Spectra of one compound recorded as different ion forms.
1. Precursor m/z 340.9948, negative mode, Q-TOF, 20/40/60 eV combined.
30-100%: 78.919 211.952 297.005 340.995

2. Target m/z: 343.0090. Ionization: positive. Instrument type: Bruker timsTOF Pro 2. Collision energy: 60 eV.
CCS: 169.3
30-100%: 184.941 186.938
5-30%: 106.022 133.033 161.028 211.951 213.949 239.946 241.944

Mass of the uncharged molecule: 342.0021 from 340.9948 as [M-H]-; 342.0017 from 343.0090 as [M+H]+.
Question: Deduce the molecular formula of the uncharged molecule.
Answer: C13H12BrFN2O3
Question: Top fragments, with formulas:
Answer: from the [M+H]+ precursor, 239.946 C9H4BrFNO+; 211.951 C8H4BrFN+; 161.028 C9H4FNO+; 133.033 C8H4FN+
Question: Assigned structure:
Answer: c12cc(C(=O)NC(CC)C(=O)O)[nH]c1ccc(Br)c2F
